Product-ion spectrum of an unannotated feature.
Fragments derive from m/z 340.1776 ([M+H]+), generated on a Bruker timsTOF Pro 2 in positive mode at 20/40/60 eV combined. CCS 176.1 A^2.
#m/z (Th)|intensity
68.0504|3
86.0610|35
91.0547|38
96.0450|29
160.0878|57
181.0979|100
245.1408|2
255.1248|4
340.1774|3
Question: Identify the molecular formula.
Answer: C18H21N5O2
Question: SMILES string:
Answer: c1(C2COCCN2Cc2cnoc2C)ncnn1Cc1ccccc1
